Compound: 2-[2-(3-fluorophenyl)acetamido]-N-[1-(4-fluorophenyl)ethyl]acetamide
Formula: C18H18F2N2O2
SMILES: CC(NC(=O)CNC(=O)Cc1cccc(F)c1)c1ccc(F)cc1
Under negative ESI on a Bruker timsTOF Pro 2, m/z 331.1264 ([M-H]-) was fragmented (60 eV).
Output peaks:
strong (>30%): 95.0308 109.0465
medium (5-30%): 83.0252 [C3H3N2O-] 97.0412 [C4H5N2O-] 135.0249 [C8H4FO-] 195.0946
weak (<5%): 99.0589
